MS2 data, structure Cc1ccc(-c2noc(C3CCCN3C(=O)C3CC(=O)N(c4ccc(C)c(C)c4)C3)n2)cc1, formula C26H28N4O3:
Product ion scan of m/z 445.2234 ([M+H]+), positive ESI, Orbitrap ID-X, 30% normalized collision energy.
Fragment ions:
Mass & Height \\
70.0646 & 48 \\
98.0594 & 7 \\
124.0750 & 4 \\
134.0958 & 100 \\
152.0699 & 11 \\
180.0652 & 4 \\
215.0811 & 10 \\
285.1600 & 9 \\
312.1343 & 41 \\
